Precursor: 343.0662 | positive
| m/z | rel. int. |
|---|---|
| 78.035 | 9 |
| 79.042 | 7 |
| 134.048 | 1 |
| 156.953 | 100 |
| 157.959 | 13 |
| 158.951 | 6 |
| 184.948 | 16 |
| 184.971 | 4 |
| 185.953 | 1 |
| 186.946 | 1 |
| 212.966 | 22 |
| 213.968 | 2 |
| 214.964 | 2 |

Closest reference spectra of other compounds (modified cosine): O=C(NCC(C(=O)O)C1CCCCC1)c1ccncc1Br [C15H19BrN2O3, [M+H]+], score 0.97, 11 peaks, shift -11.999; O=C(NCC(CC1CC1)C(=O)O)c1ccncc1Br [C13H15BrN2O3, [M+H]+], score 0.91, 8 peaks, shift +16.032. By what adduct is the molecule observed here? [M+H]+. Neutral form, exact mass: 342.0579. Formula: C14H19BrN2O3. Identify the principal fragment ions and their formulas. 212.966 C7H6BrN2O+; 184.948 C6H4BrNO+; 156.953 C5H4BrN+. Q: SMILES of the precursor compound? CCOC(=O)CN(C(=O)c1ccncc1Br)C(C)(C)C. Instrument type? Bruker timsTOF Pro 2. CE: 60 eV. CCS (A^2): 172.2.
